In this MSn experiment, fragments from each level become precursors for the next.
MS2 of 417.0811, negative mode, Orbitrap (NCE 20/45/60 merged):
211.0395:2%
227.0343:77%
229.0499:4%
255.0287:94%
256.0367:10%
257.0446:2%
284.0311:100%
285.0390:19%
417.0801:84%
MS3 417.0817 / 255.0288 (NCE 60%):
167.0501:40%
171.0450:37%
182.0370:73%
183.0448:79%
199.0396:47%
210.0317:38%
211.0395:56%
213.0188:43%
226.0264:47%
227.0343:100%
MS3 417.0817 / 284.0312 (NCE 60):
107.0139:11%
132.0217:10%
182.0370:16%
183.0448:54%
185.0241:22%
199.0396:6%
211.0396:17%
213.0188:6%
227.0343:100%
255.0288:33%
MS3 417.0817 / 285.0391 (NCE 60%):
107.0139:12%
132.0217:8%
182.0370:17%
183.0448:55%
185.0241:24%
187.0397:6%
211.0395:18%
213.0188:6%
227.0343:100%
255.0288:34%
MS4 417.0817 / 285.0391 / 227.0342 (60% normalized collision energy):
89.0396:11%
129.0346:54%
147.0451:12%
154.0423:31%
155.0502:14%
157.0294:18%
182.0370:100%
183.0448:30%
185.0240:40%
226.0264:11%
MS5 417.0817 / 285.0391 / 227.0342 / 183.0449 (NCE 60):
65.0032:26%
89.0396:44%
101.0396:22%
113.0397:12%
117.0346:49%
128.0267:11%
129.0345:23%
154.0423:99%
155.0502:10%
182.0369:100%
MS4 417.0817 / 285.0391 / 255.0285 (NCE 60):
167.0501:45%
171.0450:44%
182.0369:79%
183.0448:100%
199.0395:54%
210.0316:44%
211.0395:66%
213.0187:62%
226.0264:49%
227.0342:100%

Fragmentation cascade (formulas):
C20H17O10-, minus C6H10O5 gives C14H7O5-
C20H17O10-, minus C5H9O4 gives C15H8O6-
C20H17O10-, minus C5H8O4 gives C15H9O6-, minus C2H2O2 gives C13H7O4-, minus CO2 gives C12H7O2-
C20H17O10-, minus C5H8O4 gives C15H9O6-, minus CH2O gives C14H7O5-
1. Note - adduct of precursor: [M-H]-
2. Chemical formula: C20H18O10
3. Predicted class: Flavonoids / Flavonoid glycosides
4. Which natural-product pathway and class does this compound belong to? Shikimates and Phenylpropanoids / Flavonoids
5. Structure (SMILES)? O=c1c(OC2OCC(O)C(O)C2O)c(-c2ccc(O)cc2)oc2cc(O)cc(O)c12
6. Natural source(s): Rosa gallica, Rosa chinensis
